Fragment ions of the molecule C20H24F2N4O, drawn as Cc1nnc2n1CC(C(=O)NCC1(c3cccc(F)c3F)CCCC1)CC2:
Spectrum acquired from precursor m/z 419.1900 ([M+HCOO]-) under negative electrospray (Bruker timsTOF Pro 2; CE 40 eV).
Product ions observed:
big peaks (> 30 %): 190.104 [C12H13FN-]
mid-size peaks (5–30 %): 134.072 [C7H8N3-] 162.067 [C8H8N3O-]
small peaks (≤ 5 %): 181.084 [C11H11F2-]
